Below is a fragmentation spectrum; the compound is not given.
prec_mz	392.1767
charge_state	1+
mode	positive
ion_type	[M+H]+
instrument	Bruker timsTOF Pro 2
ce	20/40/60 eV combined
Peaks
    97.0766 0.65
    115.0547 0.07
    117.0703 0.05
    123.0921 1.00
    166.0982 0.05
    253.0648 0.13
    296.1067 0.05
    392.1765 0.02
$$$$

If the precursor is [M+H]+, then M = 392.1767 - 1.0073 = 391.1694 Da.
formula_candidates=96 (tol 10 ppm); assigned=C18H25N5O3S; error=+4.1 ppm; rdbe=9
Key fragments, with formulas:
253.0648 C11H13N2O3S+, loss of C7H13N3
166.0982 C8H12N3O+, loss of C10H14N2O2S
123.0921 C7H11N2+, loss of C11H15N3O3S
115.0547 C9H7+, loss of C9H19N5O3S
97.0766 C5H9N2+, loss of C13H17N3O3S
Annotation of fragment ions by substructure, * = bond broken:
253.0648 *C(=O)N1CCc2c(cccc2S(=O)(=O)NC)C1
166.0982 *C(=O)NC(C)c1cnn(C)c1C
123.0921 *C(C)c1cnn(C)c1C
97.0766 *c1cnn(C)c1C
Pretty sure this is c1cc2c(c(S(=O)(=O)NC)c1)CCN(C(=O)NC(C)c1cnn(C)c1C)C2 - formula checks out as C18H25N5O3S.
